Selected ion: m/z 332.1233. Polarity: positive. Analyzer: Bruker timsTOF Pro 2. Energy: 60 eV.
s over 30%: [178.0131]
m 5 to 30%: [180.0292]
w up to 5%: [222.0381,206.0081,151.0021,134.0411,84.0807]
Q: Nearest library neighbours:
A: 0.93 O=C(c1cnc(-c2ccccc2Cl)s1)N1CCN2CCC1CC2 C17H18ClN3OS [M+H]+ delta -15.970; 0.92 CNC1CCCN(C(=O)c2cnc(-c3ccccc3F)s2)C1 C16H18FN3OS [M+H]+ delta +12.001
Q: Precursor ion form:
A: [M+H]+
Q: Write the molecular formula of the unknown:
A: C17H18FN3OS
Q: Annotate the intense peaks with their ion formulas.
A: 180.0292 C9H7FNS+; 178.0131 C9H5FNS+; 84.0807 C5H10N+
Q: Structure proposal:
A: O=C(c1cnc(-c2ccccc2F)s1)N1CCN2CCC1CC2
